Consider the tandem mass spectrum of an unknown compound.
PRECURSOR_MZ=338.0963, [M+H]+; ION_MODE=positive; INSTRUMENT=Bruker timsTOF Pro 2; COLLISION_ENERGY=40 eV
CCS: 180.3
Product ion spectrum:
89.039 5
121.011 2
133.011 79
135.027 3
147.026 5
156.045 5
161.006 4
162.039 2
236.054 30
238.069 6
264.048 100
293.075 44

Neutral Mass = 337.0885
Precursor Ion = C18H16N3O2S+
Fragments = 293.075 C17H13N2OS+, 264.048 C16H10NOS+, 236.054 C15H10NS+
Neutral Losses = CH3NO (formamide (or NH3 + CO)) to 293.075
Formula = C18H15N3O2S
Rdbe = 13
Groups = amide, benzene ring, thiazole
Smiles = NC(=O)CNC(=O)c1sc(-c2ccccc2)nc1-c1ccccc1
